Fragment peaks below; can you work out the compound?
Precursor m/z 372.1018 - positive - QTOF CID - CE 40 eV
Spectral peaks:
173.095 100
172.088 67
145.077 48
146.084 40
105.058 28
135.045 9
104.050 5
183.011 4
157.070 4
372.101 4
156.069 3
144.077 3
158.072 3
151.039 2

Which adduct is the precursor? [M+H]+
Write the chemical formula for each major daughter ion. 172.088 C10H10N3+, 145.077 C9H9N2+, 135.045 C8H7O2+, 105.058 C7H7N+, 104.050 C7H6N+
Q: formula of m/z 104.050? C7H6N+
Which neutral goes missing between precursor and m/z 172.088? C8H8O4S
Molecular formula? C18H17N3O4S
Identify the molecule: N-[2-methyl-5-(1H-pyrazol-1-yl)phenyl]-2,3-dihydro-1,4-benzodioxine-6-sulfonamide
Can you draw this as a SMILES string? c1c(-n2cccn2)ccc(C)c1NS(=O)(=O)c1ccc2c(c1)OCCO2
